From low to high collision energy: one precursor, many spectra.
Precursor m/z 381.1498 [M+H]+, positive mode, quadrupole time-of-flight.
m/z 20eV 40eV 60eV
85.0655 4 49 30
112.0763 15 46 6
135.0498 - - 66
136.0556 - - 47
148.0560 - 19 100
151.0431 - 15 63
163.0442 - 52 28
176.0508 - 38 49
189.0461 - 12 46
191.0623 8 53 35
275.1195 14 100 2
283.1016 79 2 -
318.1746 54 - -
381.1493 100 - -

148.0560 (C9H7FN+) becomes the base peak at high energy, while 381.1493 (C18H23ClFN4O2+) holds that role at low energy.
1. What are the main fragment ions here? 176.0508 C10H7FNO+, 148.0560 C9H7FN+, 85.0655 C5H9O+
2. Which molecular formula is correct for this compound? C18H22ClFN4O2
3. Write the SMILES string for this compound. c1cc(F)c(Cl)cc1N(CC(C)C)C(=O)c1cn(CC2CCOC2)nn1
4. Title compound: N-(3-chloro-4-fluorophenyl)-N-(2-methylpropyl)-1-[(oxolan-3-yl)methyl]-1H-1,2,3-triazole-4-carboxamide
